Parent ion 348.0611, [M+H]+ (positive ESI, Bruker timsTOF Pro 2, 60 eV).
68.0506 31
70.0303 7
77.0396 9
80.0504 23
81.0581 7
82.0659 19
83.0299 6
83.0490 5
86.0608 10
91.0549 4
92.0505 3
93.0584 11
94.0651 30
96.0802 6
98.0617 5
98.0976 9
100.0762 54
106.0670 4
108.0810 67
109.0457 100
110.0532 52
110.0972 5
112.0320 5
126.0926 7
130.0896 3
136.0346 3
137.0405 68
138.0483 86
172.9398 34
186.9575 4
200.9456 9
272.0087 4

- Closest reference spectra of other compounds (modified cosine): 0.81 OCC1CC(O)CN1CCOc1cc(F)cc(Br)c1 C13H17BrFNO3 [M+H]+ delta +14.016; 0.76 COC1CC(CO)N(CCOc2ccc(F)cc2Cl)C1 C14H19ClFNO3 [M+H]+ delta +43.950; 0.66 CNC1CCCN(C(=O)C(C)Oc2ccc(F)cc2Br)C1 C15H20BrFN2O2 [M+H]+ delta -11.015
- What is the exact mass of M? 347.0532
- Identify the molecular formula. C14H19BrFNO3
- Top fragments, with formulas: 138.0483 C8H7FO+; 137.0405 C8H6FO+; 109.0457 C7H6F+
- Loss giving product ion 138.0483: C6H13BrNO2
- Best-matching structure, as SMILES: COC1CC(CO)N(CCOc2cc(F)cc(Br)c2)C1
